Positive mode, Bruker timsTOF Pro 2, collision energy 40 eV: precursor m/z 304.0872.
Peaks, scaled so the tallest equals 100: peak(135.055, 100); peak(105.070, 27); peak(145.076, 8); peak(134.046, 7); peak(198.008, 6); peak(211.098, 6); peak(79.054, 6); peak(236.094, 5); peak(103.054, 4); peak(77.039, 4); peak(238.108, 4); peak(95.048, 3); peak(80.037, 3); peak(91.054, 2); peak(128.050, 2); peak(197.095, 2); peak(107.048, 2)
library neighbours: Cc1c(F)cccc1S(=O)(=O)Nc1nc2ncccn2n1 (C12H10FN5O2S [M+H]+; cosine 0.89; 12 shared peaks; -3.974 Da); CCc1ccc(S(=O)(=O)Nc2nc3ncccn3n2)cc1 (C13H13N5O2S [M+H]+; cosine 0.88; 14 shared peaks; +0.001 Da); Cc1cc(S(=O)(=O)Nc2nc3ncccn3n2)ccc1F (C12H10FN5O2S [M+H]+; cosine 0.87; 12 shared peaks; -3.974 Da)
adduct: [M+H]+
formula: C13H13N5O2S
precursor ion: C13H14N5O2S+
fragments: 198.008 C5H4N5O2S+; 134.046 C5H4N5+; 105.070 C8H9+; 103.054 C8H7+; 77.039 C6H5+
diagnostic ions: 77.039 = phenyl
rdbe: 10
smiles: Cc1ccc(C)c(S(=O)(=O)Nc2nc3ncccn3n2)c1
name: 2,5-dimethyl-N-{[1,2,4]triazolo[1,5-a]pyrimidin-2-yl}benzene-1-sulfonamide
